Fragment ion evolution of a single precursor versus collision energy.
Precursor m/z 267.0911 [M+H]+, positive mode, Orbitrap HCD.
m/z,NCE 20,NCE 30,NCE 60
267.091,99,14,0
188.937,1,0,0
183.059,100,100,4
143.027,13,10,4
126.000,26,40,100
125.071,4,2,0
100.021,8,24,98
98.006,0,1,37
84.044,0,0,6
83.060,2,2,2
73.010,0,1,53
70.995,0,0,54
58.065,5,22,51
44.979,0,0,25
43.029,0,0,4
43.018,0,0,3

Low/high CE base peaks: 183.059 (C8H11N2OS+) / 126.000 (C5H4NOS+).
FRAGMENTS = 183.059 C8H11N2OS+, 143.027 C5H7N2OS+, 126.000 C5H4NOS+, 100.021 C4H6NS+, 98.006 C4H4NS+, 58.065 C3H8N+
FORMULA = C11H14N4O2S
SMILES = Cc1nc(C(C)(C)NC(=O)c2scnc2C)no1
